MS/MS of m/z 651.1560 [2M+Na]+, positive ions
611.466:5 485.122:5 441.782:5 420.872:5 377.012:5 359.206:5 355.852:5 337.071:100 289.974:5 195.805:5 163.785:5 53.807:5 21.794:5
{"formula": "C14H16ClFN2O3", "precursor_ion": "C28H32Cl2F2N4NaO6+", "instrument": "Bruker timsTOF Pro 2", "collision_energy": "60 eV", "ccs": "234.3"}
